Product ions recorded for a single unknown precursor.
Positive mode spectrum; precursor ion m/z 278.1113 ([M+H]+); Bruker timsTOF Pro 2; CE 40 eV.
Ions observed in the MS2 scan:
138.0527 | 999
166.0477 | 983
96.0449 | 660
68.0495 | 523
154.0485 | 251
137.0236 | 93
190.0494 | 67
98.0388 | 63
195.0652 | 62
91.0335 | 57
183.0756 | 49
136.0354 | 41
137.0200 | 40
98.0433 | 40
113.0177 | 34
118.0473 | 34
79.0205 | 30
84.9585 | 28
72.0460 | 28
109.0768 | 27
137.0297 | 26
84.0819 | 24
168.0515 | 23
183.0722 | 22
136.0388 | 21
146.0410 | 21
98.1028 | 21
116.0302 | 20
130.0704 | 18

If [M+H]+ is correct, the neutral compound is 278.1113 - 1.0073 = 277.1040 Da.
Mass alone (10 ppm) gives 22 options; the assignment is C11H14F3N3O2, error +0.8 ppm, RDBE 5.
Taking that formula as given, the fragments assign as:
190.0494 C8H7F3NO+, loss of C3H8N2O
183.0756 C6H10F3N2O+, loss of C5H5NO
166.0477 C6H7F3NO+, loss of C5H8N2O
154.0485 C5H7F3NO+, loss of C6H8N2O
138.0527 C5H7F3N+, loss of C6H8N2O2
136.0354 C5H5F3N+, loss of C6H10N2O2
96.0449 C5H6NO+, loss of C6H9F3N2O
91.0335 C4H5F2+, loss of C7H10FN3O2
68.0495 C4H6N+, loss of C7H9F3N2O2
Explained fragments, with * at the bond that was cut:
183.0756 *N1CC(C(N)=O)C(C(F)(F)F)C1
138.0527 *C1CN(*)CC1C(F)(F)F
136.0354 *C1CN(*)CC1C(F)(F)F
96.0449 *Cc1cnoc1C
Solution: (3S,4S)-1-[(5-methyl-1,2-oxazol-4-yl)methyl]-4-(trifluoromethyl)pyrrolidine-3-carboxamide (C11H14F3N3O2), SMILES Cc1oncc1CN1CC(C(N)=O)C(C(F)(F)F)C1.
